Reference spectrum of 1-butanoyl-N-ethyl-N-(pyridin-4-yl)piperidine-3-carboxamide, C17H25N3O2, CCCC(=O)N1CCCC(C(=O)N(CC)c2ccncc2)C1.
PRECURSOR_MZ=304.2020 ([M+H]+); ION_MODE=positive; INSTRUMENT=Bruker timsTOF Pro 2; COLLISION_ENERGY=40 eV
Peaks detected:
(84.081,321) = C5H10N+; (94.066,42) = C6H8N+; (95.062,54) = C5H7N2+; (96.081,72) = C6H10N+; (108.068,28) = C6H8N2+; (111.093,48); (112.076,396) = C6H10NO+; (123.092,750) = C7H11N2+; (139.124,999) = C8H15N2+; (140.119,108); (154.123,38) = C9H16NO+; (181.134,56) = C10H17N2O+
Ion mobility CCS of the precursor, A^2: 173.6
